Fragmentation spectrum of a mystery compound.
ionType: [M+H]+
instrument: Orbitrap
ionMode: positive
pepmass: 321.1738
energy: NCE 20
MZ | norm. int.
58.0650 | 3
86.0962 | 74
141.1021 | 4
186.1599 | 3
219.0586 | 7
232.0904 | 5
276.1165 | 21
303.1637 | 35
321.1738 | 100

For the [M+H]+ case the neutral comes to 321.1738 - 1.0073 = 320.1665 Da.
Considering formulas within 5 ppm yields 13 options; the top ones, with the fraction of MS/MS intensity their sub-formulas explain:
C14H26FN2O3P 0.0 ppm, 95%
C15H26ClFN2O2 -0.5 ppm, 98%
C16H24N4OS -1.7 ppm, 100%
C10H23F3N4O4 -1.9 ppm, 95%
The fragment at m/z 186.1599 argues against C15H26ClFN2O2, since only C16H24N4OS gives a fit, namely C9H20N3O+.
Given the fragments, C16H24N4OS is the most plausible formula (-1.7 ppm; RDBE 7).
Annotated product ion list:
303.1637 C16H23N4S+, loss of water (H2O)
276.1165 C14H18N3OS+, loss of dimethylamine or ethylamine (C2H7N)
232.0904 C12H14N3S+, loss of C4H11NO
219.0586 C11H11N2OS+, loss of C5H14N2
86.0962 C5H12N+, loss of C11H13N3OS
Parts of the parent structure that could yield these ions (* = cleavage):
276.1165 *CCCNCCCNC(=O)c1nc2ccccc2s1
219.0586 *CCCNC(=O)c1nc2ccccc2s1
86.0962 *CCCN(C)C
The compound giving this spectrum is N-(3-{[3-(dimethylamino)propyl]amino}propyl)-1,3-benzothiazole-2-carboxamide, C16H24N4OS, SMILES c1cccc2sc(C(=O)NCCCNCCCN(C)C)nc12.
